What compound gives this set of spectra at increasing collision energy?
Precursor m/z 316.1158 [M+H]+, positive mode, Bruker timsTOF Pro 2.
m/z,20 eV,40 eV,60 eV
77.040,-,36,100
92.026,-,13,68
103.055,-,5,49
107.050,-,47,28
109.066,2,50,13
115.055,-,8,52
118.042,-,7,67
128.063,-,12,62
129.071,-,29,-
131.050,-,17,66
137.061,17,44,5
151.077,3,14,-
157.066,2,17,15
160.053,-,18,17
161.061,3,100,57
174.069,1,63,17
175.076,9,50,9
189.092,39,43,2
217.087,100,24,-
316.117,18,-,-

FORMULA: C15H16F3NO3
SMILES: COc1ccc2c(c1)C1(CCO2)CC1C(=O)NCC(F)(F)F
